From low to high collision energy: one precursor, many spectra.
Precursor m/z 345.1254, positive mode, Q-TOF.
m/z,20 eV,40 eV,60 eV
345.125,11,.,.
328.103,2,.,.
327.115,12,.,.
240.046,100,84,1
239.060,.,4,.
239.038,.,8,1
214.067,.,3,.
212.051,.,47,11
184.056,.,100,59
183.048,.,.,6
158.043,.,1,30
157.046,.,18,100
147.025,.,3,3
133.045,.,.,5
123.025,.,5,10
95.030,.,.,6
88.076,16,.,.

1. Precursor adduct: [M+H]+
2. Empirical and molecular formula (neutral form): C18H17FN2O4
3. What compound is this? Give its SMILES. CC(CO)(CO)NC(=O)c1ccc2noc(-c3ccc(F)cc3)c2c1
